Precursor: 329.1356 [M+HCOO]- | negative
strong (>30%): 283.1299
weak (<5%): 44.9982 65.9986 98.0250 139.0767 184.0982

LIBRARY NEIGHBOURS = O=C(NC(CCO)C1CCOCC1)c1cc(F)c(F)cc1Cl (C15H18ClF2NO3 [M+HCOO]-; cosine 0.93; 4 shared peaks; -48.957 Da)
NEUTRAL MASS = 284.1372
FORMULA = C13H20N2O5
FRAGMENTS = 283.1299 C13H19N2O5-, 184.0982 C9H14NO3-, 65.9986 C3NO-
NEUTRAL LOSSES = CH2O2 (formic acid from the adduct) to 283.1299
RDBE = 5
SMILES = COc1cc(C(=O)NC(CCO)C2CCOCC2)on1
INSTRUMENT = Orbitrap ID-X
COLLISION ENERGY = 15% (normalized)
